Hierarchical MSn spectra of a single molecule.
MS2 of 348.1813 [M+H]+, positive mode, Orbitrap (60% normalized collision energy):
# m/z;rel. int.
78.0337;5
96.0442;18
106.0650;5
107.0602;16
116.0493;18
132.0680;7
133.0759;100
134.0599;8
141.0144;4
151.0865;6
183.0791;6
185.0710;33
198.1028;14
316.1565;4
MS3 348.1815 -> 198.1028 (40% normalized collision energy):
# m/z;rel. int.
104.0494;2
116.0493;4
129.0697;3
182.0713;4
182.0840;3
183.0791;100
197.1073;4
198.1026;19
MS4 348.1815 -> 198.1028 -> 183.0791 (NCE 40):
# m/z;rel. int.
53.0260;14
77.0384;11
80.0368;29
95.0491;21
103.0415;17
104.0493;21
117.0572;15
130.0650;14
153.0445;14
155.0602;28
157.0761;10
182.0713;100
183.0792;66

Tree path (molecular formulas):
C20H22N5O+ -(C8H10N2O)-> C12H12N3+ -(CH3)-> C11H9N3+
- Composition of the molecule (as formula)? C20H21N5O
- SMILES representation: CN(C(=O)c1cc(-c2ccccc2)nn1C)C1CN(c2ccccn2)C1
